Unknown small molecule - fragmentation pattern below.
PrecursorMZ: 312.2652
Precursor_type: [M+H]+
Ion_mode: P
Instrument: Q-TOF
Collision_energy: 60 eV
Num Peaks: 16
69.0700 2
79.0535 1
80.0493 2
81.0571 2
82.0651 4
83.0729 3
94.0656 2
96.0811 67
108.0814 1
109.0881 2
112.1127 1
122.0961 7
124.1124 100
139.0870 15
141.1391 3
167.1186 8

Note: [M+H]+ assumed; M = 312.2652 - 1.0073 = 311.2579 Da.
We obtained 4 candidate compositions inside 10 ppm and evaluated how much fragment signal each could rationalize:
C17H33N3O2 +2.1 ppm, 99%
C10H30FN9O +7.0 ppm, 3%
C12H31F2N7 -9.6 ppm, 3%
C15H32F3N3 +9.9 ppm, 1%
C17H33N3O2 explains m/z 167.1186 as C9H15N2O+, a fragment for which C12H31F2N7 has no subformula.
Note: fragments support C17H33N3O2 best. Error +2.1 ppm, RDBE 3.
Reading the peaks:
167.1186 C9H15N2O+, loss of C8H19NO
139.0870 C7H11N2O+, loss of C10H23NO
124.1124 C8H14N+, loss of C9H20N2O2
122.0961 C8H12N+, loss of C9H22N2O2
96.0811 C6H10N+, loss of C11H24N2O2
82.0651 C5H8N+, loss of C12H26N2O2
Final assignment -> 3-(3-hydroxy-2,2,4-trimethylpentyl)-1-(octahydroindolizin-1-yl)urea, C17H33N3O2, CC(C)C(O)C(C)(C)CNC(=O)NC1CCN2CCCCC12
